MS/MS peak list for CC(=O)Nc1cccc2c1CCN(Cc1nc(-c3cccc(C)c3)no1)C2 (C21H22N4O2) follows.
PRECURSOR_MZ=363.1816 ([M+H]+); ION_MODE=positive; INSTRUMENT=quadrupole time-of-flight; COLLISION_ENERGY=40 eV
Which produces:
mz:115.0548 ab:2 = C9H7+
mz:117.0576 ab:3 = C8H7N+
mz:132.0811 ab:69 = C9H10N+
mz:133.0655 ab:5 = C9H9O+
mz:144.0814 ab:3 = C10H10N+
mz:156.0815 ab:2 = C11H10N+
mz:161.1082 ab:4 = C10H13N2+
mz:174.0921 ab:67 = C11H12NO+
mz:203.1185 ab:100 = C12H15N2O+
Ion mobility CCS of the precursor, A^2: 195.5
